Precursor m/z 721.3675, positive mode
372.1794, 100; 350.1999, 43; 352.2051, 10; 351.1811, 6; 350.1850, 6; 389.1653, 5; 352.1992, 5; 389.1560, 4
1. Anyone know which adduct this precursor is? [2M+Na]+
2. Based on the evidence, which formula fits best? C19H27NO5
3. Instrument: Bruker timsTOF Pro 2
4. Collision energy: 40 eV
5. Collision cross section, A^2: 267.5
